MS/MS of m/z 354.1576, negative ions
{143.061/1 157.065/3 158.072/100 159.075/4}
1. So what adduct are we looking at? [M-H]-
2. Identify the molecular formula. C18H21N5O3
3. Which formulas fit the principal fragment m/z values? 158.072 C9H8N3-
4. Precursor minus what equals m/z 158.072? C9H12N2O3
5. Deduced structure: Cc1noc(COCC(=O)Nc2cc(-c3ccccc3)nn2C(C)C)n1
6. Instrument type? Bruker timsTOF Pro 2
7. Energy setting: 60 eV
8. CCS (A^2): 197.4
